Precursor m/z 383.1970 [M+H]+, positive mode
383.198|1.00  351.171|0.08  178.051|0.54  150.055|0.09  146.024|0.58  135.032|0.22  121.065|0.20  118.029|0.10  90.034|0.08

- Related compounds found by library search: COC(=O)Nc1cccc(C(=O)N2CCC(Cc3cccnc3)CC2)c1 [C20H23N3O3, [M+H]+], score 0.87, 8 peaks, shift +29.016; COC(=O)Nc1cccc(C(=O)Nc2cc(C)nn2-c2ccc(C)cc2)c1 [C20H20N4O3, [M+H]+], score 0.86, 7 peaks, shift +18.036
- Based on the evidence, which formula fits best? C22H26N2O4
- Major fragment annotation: 178.051 C9H8NO3+; 146.024 C8H4NO2+; 135.032 C7H5NO2+; 121.065 C8H9O+; 118.029 C7H4NO+
- Diagnostic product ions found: 121.065 = methoxybenzyl
- Tentative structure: c1cc(OC)ccc1CC1CCN(C(=O)c2cccc(NC(=O)OC)c2)CC1
- Instrument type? Bruker timsTOF Pro 2
- Which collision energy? stepped 20/40/60 eV
- Collision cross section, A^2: 200.7
